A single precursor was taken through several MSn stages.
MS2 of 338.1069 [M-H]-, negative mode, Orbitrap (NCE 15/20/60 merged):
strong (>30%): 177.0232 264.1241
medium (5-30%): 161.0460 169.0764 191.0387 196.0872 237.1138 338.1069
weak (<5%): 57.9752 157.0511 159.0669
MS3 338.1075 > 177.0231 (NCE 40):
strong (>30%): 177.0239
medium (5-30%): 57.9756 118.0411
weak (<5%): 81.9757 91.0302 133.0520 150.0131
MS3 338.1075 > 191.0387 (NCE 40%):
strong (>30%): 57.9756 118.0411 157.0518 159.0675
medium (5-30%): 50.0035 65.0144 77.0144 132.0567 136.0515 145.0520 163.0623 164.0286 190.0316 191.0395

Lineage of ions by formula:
C17H16N5OS- -(C10H11NO)-> C7H5N4S-
C17H16N5OS- -(C9H9NO)-> C8H7N4S-
- Which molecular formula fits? C17H17N5OS
- Translate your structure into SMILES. c1(SCC(=O)Nc2cc(C)ccc2C)ncnc2nc(C)ncc12
